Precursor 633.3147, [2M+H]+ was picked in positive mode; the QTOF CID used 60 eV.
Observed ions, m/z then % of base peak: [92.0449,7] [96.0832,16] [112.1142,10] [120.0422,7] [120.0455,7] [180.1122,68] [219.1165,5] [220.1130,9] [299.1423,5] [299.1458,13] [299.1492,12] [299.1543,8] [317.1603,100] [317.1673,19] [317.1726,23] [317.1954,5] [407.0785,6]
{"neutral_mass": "316.1535", "precursor_ion": "C32H41N8O6+", "fragments": "317.1603 C16H21N4O3+, 180.1122 C9H14N3O+, 120.0455 C7H6NO+", "formula": "C16H20N4O3", "rdbe": "9", "groups": "amide, alcohol, pyridine, piperidine", "smiles": "Cc1noc(CC2(O)CCCN(C(=O)Cc3cccnc3)C2)n1"}
